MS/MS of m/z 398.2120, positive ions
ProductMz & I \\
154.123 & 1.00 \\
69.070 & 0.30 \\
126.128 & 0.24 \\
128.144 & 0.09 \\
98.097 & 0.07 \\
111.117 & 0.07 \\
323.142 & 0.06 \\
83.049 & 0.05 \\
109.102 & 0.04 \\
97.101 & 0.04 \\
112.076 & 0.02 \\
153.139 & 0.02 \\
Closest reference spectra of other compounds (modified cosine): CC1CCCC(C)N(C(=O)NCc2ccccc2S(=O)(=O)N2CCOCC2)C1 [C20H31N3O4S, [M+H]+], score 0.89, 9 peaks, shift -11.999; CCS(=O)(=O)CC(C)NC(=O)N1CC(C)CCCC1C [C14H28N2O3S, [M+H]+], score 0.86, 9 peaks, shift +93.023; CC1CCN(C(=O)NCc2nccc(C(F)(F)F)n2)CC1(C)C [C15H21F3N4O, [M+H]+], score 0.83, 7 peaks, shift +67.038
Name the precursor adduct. [M+H]+
Formula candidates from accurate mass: C19H31N3O4S (+3.0 ppm), C22H28ClN5 (+3.5 ppm), C22H27F4NO (+4.6 ppm), C16H33Cl2N5O2 (+9.0 ppm); 66 CHNOPSFCl formulas within 10 ppm
From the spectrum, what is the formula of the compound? C19H31N3O4S
Give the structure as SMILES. CCC1CCC(C)N(C(=O)NCc2ccccc2S(=O)(=O)N(C)CCO)C1
MS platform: Bruker timsTOF Pro 2
Which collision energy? 40 eV
CCS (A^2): 193.1
